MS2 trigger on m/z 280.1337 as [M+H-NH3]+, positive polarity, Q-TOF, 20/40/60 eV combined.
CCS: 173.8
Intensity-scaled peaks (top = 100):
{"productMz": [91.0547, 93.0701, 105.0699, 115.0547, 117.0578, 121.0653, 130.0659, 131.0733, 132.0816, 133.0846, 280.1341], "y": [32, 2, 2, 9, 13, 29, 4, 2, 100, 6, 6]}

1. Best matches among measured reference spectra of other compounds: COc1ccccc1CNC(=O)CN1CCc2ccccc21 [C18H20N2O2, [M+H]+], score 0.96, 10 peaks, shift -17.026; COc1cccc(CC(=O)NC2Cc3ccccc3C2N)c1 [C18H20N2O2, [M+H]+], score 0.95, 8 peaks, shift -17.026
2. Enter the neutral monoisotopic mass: 296.1525
3. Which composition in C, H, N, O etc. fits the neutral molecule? C18H20N2O2
4. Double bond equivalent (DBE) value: 10
5. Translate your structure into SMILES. COc1ccccc1CC(=O)NC1Cc2ccccc2C1N
